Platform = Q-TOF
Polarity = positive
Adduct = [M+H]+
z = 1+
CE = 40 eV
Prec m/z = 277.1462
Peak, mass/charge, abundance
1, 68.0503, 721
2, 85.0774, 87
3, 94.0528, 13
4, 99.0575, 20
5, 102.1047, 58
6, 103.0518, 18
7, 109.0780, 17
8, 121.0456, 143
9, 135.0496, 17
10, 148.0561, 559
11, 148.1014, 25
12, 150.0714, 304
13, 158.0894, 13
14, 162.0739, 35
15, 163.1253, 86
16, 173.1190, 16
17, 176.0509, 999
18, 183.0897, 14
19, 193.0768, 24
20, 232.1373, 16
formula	C14H17FN4O
smiles	Cc1ccc(F)c2[nH]c(C(=O)N3CC(N)C(N)C3)cc12
name	rac-(3R,4R)-1-(7-fluoro-4-methyl-1H-indole-2-carbonyl)pyrrolidine-3,4-diamine
